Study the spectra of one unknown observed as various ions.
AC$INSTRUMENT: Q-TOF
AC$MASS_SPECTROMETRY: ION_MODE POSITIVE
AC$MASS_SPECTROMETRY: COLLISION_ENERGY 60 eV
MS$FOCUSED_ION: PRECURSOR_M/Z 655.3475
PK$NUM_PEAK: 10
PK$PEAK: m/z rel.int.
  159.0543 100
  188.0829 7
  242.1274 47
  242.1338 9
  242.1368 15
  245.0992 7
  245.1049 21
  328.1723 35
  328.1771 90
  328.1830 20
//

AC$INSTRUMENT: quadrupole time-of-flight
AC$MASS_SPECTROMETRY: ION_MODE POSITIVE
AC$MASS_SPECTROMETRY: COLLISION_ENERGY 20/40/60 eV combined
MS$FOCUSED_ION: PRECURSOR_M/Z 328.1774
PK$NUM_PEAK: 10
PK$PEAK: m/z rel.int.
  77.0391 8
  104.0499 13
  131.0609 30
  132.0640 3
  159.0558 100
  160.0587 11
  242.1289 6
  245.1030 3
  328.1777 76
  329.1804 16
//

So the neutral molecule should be 327.1701 from 655.3475 as [2M+H]+; 327.1701 from 328.1774 as [M+H]+.
Question: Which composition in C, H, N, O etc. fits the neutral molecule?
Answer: C17H21N5O2
Question: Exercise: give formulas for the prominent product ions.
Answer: from the [M+H]+ precursor, 242.1289 C14H16N3O+; 159.0558 C9H7N2O+; 131.0609 C8H7N2+; 104.0499 C7H6N+; 77.0391 C6H5+
Question: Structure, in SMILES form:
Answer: Cc1ccn2cc(C(=O)N3CCC(N4CCNC4=O)CC3)nc2c1
Question: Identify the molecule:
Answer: 1-(1-{7-methylimidazo[1,2-a]pyridine-2-carbonyl}piperidin-4-yl)imidazolidin-2-one
